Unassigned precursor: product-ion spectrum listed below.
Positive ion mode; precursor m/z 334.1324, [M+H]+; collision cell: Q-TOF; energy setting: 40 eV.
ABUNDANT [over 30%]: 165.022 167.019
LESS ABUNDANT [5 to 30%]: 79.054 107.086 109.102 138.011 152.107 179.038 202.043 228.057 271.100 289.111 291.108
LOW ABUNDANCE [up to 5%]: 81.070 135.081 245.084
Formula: C17H20ClN3O2
Smiles: N#Cc1ccc(Cl)cc1N1CCC(C2CCC(C(N)=O)O2)CC1
